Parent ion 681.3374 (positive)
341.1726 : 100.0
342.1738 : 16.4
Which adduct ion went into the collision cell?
[2M+H]+
Candidate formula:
C17H20N6O2
Q: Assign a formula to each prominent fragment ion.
341.1726 C17H21N6O2+
Which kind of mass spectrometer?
Bruker timsTOF Pro 2
Collision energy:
20 eV
Collision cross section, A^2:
246.6
